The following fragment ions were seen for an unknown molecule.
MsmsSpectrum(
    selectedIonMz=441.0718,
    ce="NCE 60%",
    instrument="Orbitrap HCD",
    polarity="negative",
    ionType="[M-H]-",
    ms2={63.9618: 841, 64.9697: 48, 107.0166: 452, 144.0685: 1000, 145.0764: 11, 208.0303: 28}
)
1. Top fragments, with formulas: 107.0166 C3H7O2S-; 64.9697 HO2S-; 63.9618 O2S-
2. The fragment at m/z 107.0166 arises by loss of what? C16H15ClN2O2S
3. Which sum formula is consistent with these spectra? C19H23ClN2O4S2
4. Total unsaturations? 9
5. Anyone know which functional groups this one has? aniline nitrogen; sulfonamide; benzene ring; aryl chloride
6. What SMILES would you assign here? c1(NS(=O)(=O)Cc2ccccc2Cl)ccc2c(c1)CCCN2S(=O)(=O)CCC
